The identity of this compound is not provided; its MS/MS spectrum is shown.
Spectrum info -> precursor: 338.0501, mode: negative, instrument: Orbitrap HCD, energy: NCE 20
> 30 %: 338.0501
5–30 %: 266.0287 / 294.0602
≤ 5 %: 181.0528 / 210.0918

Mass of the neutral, [M-H]- basis: 338.0501 + 1.0073 = 339.0574 Da
Tolerance 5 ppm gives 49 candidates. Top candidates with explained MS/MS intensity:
C15H14FNO5S -0.9 ppm, 100%
C18H13NO4S +2.5 ppm, 100%
C10H14F5NO4S +3.0 ppm, 100%
C15H14FNO5S and C18H13NO4S tie on the fragments. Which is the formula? C15H14FNO5S (-0.9 ppm, RDBE 9).
Fragment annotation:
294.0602 C14H13FNO3S-, loss of carbon dioxide (CO2)
266.0287 C12H9FNO3S-, loss of C3H4O2
Give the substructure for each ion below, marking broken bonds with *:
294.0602 *c1ccc(NS(=O)(=O)c2cccc(OCC)c2)c(F)c1
266.0287 *Oc1cccc(S(=O)(=O)Nc2ccc(*)cc2F)c1
The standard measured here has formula C15H14FNO5S and structure CCOc1cccc(S(=O)(=O)Nc2ccc(C(=O)O)cc2F)c1.
